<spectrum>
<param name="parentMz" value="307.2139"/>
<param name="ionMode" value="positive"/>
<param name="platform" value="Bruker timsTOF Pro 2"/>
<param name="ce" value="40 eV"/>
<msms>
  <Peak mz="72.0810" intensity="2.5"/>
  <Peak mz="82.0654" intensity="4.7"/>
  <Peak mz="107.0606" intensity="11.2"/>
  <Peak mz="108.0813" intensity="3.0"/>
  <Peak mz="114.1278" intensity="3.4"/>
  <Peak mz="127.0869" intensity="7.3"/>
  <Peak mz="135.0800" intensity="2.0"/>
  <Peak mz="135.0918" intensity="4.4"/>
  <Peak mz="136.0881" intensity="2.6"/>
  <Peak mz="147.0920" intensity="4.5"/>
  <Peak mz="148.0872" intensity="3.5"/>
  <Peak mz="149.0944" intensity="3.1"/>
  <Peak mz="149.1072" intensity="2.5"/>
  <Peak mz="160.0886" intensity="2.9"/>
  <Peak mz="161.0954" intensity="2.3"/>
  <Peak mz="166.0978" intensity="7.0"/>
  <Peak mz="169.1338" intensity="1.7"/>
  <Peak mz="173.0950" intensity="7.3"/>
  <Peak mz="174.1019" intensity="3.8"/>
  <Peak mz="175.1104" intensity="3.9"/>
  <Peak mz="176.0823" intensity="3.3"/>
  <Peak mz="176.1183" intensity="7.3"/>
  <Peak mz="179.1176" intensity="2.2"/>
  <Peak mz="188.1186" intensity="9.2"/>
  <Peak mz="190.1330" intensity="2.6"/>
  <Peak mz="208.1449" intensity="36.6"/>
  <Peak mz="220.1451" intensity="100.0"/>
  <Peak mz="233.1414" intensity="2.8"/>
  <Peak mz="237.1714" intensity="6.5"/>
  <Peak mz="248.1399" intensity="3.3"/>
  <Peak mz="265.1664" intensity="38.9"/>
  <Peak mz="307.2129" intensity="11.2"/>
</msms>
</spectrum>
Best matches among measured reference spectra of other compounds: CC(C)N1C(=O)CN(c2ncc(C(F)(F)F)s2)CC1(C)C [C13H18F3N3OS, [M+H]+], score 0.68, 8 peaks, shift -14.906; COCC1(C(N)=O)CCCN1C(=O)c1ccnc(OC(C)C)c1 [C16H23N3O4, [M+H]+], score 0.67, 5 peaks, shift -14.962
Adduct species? [M+H]+
Give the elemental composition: C16H26N4O2
Annotate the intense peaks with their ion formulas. 265.1664 C13H21N4O2+; 220.1451 C12H18N3O+; 208.1449 C11H18N3O+; 188.1186 C11H14N3+; 107.0606 C6H7N2+
Neutral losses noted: C3H6 (propene) to 265.1664
In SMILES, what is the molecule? COCc1nc(C)cc(N2CC(=O)N(C(C)C)C(C)(C)C2)n1
